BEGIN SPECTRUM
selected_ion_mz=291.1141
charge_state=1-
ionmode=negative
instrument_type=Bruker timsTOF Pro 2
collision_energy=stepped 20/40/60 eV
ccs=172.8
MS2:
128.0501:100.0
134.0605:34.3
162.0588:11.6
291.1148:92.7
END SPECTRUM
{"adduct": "[M-H]-", "formula": "C18H16N2O2", "smiles": "COc1cccc(CNC(=O)c2cccc3ncccc23)c1"}
